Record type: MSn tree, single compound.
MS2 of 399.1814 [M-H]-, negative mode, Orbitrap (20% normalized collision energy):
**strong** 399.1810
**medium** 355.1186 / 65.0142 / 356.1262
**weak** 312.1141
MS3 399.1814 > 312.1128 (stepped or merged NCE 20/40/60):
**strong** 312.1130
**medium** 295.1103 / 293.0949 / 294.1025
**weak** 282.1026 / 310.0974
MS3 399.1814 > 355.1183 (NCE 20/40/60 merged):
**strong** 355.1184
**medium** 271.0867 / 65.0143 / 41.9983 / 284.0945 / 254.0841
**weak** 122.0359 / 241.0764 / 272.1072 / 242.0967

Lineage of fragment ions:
C24H23N4O2- -(C4H9NO)-> C20H14N3O-
C24H23N4O2- -(C3H8)-> C21H15N4O2-
{"formula": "C24H24N4O2", "name": "SHIN1", "smiles": "c12c(n[nH]c1C)OC(N)=C(C#N)C2(c1cc(CO)cc(-c2ccccc2)c1)C(C)C"}
